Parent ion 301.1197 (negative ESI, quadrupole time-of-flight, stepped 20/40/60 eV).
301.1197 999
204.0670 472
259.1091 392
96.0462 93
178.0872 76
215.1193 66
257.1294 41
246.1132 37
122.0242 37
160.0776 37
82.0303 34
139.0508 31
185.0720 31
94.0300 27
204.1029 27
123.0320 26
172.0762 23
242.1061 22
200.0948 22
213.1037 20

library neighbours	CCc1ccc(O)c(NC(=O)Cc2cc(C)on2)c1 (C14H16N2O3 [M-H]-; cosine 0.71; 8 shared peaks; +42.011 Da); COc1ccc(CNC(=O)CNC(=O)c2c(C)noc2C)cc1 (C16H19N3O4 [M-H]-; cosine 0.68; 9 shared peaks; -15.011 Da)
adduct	[M-H]-
candidate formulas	C8H20ClFN6O3 (+0.1 ppm), C16H18N2O4 (+1.1 ppm), C9H15F5N6 (-2.8 ppm), C11H18F4N2O3 (+5.4 ppm); 41 CHNOPSFCl formulas within 10 ppm
formula	C16H18N2O4
precursor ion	C16H17N2O4-
groups	carboxylic acid, amide, benzene ring
smiles	Cc1cc(CC(=O)Nc2ccc(CC(C)C(=O)O)cc2)no1
